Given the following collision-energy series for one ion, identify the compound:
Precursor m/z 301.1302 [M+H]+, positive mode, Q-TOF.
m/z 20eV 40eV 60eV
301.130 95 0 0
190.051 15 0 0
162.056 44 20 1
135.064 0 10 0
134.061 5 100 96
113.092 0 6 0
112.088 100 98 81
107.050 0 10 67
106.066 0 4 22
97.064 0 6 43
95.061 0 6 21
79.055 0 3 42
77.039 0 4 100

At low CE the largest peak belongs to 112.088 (C5H10N3+); by high CE, 77.039 (C6H5+) is largest.
{"formula": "C15H16N4O3", "smiles": "O=C1COc2ccccc2N1CC(=O)Nc1cc(C)nn1C"}
